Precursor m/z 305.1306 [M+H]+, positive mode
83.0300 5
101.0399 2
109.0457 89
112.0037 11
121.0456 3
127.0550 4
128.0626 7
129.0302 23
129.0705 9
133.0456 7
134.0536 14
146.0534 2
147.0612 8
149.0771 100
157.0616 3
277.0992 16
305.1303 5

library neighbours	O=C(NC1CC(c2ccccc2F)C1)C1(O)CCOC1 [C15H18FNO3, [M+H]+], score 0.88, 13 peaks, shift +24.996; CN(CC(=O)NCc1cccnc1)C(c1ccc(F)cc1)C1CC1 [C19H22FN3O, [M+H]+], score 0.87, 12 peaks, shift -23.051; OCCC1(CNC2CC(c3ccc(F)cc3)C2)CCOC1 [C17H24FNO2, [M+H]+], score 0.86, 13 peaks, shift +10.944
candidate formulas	C9H23ClFN4O2P (+0.7 ppm), C16H17FN2O3 (+3.3 ppm), C10H19F3N2O5 (-4.2 ppm), C8H21FN4O5S (+5.4 ppm), C21H17FO (-9.9 ppm); 45 CHNOPSFCl formulas within 10 ppm
formula	C16H17FN2O3
precursor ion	C16H18FN2O3+
fragments	277.0992 C14H14FN2O3+; 149.0771 C10H10F+; 147.0612 C10H8F+; 134.0536 C9H7F+; 133.0456 C9H6F+; 129.0302 C4H5N2O3+; 112.0037 C4H2NO3+; 109.0457 C7H6F+
name	2-ethoxy-N-[(1r,3r)-3-(3-fluorophenyl)cyclobutyl]-1,3-oxazole-4-carboxamide
smiles	O(CC)c1nc(C(=O)NC2CC(c3cccc(F)c3)C2)co1
instrument	Bruker timsTOF Pro 2
collision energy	20/40/60 eV combined
